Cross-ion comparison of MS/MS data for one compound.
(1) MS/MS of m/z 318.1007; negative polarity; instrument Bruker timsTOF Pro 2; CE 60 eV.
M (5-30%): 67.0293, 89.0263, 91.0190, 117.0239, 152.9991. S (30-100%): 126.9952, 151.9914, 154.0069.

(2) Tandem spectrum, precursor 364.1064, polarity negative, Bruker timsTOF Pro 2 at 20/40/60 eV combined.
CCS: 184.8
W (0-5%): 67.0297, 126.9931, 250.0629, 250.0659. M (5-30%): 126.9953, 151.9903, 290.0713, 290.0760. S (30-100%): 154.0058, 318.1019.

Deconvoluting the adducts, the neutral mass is 319.1080 from 318.1007 as [M-H]-, 319.1082 from 364.1064 as [M+HCOO]-.
1. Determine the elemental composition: C16H18ClN3O2
2. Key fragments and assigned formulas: from the [M+HCOO]- precursor, 318.1019 C16H17ClN3O2-, 290.0713 C14H13ClN3O2-, 154.0058 C7H5ClNO-, 151.9903 C7H3ClNO-, 126.9953 C6H4ClO-
3. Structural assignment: O=C(CCCn1cccn1)NC1CCOc2c(Cl)cccc21
